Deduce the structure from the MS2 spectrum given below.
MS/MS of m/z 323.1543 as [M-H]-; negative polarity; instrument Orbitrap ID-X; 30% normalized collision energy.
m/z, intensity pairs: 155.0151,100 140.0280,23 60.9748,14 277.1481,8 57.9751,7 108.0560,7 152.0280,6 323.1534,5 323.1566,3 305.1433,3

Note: [M-H]- assumed; M = 323.1543 + 1.0073 = 324.1616 Da.
My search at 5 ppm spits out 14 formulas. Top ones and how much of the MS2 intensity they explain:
C14H26ClFN2O3 -0.1 ppm, 84%
C15H24N4O2S -1.3 ppm, 100%
C12H22F2N4O4 +2.1 ppm, 88%
C12H25FN4O3S -4.8 ppm, 97%
C15H24N4O2S (-1.3 ppm, RDBE 6) gives the best fit to the product ions.
Sub-formulas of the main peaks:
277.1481 C14H21N4S-, loss of CH2O2
152.0280 C6H6N3S-, loss of C9H17NO2
140.0280 C5H6N3S-, loss of C10H17NO2
108.0560 C5H6N3-, loss of C10H17NO2S
60.9748 CHOS-, loss of C14H22N4O
57.9751 CNS-, loss of C14H23N3O2
Formula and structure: C15H24N4O2S; CC1CCCC(NC(=O)C[S+]([O-])c2n[nH]c(C3CC3)n2)C1C
